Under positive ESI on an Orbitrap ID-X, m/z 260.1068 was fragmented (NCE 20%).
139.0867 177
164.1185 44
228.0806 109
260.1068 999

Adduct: [M+H]+
Neutral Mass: 259.0991
Candidate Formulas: C10H14F5NO (-0.1 ppm), C18H13NO (-0.7 ppm), C10H17N3O3S (+1.8 ppm), C8H19FNO5P (+4.0 ppm), C13H13F4N (+4.3 ppm); 10 CHNOPSFCl formulas within 5 ppm
Formula: C10H17N3O3S
Fragments: 228.0806 C9H14N3O2S+; 139.0867 C7H11N2O+
Neutral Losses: CH4O (methanol) to 228.0806
Smiles: CCNS(=O)(=O)c1cc(NCCOC)ccn1
